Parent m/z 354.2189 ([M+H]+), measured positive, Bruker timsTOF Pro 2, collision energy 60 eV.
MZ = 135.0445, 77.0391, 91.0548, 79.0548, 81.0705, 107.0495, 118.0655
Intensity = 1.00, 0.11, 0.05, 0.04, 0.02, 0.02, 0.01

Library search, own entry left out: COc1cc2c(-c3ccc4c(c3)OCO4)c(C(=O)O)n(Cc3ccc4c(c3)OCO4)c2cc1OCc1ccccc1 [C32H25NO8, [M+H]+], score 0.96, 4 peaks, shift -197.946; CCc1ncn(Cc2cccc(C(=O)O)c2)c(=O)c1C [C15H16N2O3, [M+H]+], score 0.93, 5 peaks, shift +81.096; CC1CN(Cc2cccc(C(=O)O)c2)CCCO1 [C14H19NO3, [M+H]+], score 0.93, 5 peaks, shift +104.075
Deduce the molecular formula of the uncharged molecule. C21H27N3O2
Write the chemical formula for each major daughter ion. 135.0445 C8H7O2+; 91.0548 C7H7+; 79.0548 C6H7+; 77.0391 C6H5+
Diagnostic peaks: 91.0548 = benzyl/tropylium; 77.0391 = phenyl
Best-matching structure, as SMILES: C1CCc2coc(C(=O)NCc3ccc(CN4CCN(C)CC4)cc3)c21
